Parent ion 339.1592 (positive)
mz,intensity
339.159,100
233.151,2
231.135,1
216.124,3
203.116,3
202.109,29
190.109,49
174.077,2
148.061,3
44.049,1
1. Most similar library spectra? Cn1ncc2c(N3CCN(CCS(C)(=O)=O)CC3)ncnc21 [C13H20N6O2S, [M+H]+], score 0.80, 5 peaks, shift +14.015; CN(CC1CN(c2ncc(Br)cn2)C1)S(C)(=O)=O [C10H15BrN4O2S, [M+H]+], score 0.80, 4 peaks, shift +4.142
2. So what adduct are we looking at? [M+H]+
3. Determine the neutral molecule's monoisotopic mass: 338.1525
4. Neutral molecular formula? C14H22N6O2S
5. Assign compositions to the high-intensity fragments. 216.124 C11H14N5+, 202.109 C10H12N5+, 190.109 C9H12N5+
6. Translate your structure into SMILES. CCCS(=O)(=O)NCCn1ncc2c(N3CCCC3)ncnc21
7. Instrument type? Orbitrap ID-X
8. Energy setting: stepped or merged NCE 20/60
